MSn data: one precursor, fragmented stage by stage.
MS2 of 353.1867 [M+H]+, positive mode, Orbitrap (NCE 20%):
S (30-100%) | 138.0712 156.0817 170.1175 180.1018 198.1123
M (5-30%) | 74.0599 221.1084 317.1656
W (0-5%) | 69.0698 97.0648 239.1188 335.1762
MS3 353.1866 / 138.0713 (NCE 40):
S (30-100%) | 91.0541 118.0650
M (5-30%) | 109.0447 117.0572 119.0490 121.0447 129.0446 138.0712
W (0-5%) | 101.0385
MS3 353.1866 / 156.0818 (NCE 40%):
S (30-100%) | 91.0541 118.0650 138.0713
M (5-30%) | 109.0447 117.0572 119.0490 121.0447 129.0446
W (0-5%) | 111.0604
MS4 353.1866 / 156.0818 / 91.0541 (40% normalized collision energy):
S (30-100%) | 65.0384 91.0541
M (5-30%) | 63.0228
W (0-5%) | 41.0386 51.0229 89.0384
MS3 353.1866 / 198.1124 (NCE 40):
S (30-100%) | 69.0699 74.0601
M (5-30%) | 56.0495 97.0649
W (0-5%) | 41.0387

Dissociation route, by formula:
C18H26FN2O4+, minus C10H17NO4 gives C8H9FN+
C18H26FN2O4+, minus C10H15NO3 gives C8H11FNO+, minus CH4FNO gives C7H7+
C18H26FN2O4+, minus C8H10FNO gives C10H16NO3+
1. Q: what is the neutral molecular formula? C18H25FN2O4
2. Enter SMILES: C(NC(=O)C1CCCC1)(C(=O)NCC(O)c1ccccc1F)C(C)O
